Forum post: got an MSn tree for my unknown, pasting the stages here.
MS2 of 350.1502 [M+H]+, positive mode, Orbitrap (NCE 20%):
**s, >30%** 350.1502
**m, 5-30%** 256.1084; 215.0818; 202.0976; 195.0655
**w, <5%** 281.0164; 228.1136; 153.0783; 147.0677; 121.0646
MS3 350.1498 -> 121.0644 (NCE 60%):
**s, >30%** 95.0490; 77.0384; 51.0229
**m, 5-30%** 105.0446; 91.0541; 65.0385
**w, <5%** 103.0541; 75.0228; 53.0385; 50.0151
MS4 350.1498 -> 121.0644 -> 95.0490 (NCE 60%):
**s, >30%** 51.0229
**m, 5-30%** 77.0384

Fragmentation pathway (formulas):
C20H20N3O3+ -(C12H11N3O2)-> C8H9O+ -(C2H2)-> C6H7O+
{"formula": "C20H19N3O3", "smiles": "c1(Oc2ccc(NC(=O)C(C)Oc3ccccc3)cc2)ccc(C)nn1"}
